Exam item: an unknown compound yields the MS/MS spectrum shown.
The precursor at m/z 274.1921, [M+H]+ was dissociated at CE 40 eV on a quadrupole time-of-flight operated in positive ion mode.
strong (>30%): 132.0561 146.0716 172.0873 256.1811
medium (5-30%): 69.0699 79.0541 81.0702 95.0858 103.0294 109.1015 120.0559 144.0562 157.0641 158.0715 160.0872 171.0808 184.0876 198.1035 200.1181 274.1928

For [M+H]+ the neutral molecule weighs 274.1921 - 1.0073 = 273.1848.
Candidate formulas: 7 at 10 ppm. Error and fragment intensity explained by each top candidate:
C13H24FN3O2 -1.6 ppm, 22%
C16H23N3O +2.6 ppm, 95%
C14H28NO2P -3.4 ppm, 12%
C11H23F4N3 +7.4 ppm, 10%
C9H20FN9 +8.2 ppm, 30%
m/z 256.1811: C16H22N3+ (C16H23N3O); unassigned (C9H20FN9).
Fragment-based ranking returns C16H23N3O; error = +2.6 ppm, RDBE = 7.
Taking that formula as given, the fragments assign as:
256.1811 C16H22N3+, loss of water (H2O)
172.0873 C10H10N3+, loss of C6H14O
158.0715 C9H8N3+, loss of C7H16O
146.0716 C8H8N3+, loss of C8H16O
144.0562 C8H6N3+, loss of C8H18O
132.0561 C7H6N3+, loss of C9H18O
120.0559 C6H6N3+, loss of C10H18O
Explained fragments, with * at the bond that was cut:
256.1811 *CC1CC(C(C)(C)C)CCN1c1ccc(C#N)cn1
146.0716 *CCN(*)c1ccc(C#N)cn1
144.0562 *CCN(*)c1ccc(C#N)cn1
132.0561 *CN(*)c1ccc(C#N)cn1
So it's c1cc(C#N)cnc1N1CCC(C(C)(C)C)CC1CO, which fits C16H23N3O.
